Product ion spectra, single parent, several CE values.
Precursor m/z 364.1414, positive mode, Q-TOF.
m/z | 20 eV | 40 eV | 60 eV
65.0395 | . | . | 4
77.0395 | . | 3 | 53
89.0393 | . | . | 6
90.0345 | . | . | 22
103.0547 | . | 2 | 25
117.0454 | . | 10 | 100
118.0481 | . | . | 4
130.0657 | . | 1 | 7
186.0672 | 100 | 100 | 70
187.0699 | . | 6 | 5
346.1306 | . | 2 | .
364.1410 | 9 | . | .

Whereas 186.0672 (C10H8N3O+) is the most intense fragment under gentle conditions, 117.0454 (C7H5N2+) prevails under harsh ones.
Adduct	[M+H]+
Formula	C19H17N5O3
Smiles	Cc1nn(-c2ccccc2)nc1C(=O)Nc1ccc2c(c1)NC(=O)C(C)O2
